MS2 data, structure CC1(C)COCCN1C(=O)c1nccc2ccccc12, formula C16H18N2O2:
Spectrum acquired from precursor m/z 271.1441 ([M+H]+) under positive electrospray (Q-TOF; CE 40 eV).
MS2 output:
Abundant (above 30% of base peak): 128.0503 [C9H6N+] 155.0613 [C10H7N2+]
Less abundant (5-30%): 199.0871 [C12H11N2O+] 156.0598
Low abundance (below 5%): 182.0975
Collision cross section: 161.9
